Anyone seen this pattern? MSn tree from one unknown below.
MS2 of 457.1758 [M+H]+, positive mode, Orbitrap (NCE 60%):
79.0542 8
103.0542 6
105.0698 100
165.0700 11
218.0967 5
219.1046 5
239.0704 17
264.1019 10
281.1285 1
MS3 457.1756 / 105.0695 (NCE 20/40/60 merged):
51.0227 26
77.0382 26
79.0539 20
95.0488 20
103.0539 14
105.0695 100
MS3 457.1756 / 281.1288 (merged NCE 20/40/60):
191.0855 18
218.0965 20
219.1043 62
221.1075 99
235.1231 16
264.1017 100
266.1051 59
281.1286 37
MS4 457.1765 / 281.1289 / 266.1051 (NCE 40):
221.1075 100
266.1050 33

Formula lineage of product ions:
C27H25N2O5+, minus C19H16N2O5 gives C8H9+
C27H25N2O5+, minus C10H8O3 gives C17H17N2O2+, minus CH3 gives C16H14N2O2+
Molecular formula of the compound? C27H24N2O5. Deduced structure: Cc1noc(-c2ccc(-c3ccc(CC(=O)O)cc3)cc2)c1NC(=O)OC(C)c1ccccc1.
